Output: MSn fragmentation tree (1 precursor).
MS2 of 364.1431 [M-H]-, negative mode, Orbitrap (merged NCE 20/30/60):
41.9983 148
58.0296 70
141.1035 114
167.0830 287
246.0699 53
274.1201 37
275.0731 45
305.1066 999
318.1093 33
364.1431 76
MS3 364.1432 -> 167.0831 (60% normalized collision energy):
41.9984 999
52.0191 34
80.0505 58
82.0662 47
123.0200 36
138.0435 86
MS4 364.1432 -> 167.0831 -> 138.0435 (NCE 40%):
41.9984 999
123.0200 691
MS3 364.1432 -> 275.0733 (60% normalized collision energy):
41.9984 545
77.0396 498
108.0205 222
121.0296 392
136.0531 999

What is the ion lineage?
C18H23ClN3O3- -(C10H12ClNO)-> C8H11N2O2- -(C2H5)-> C6H6N2O2-
What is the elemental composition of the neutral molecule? C18H24ClN3O3
Structure, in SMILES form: CNC(=O)C1(NC(=O)CC(NC(C)=O)c2ccc(Cl)cc2)CCCC1
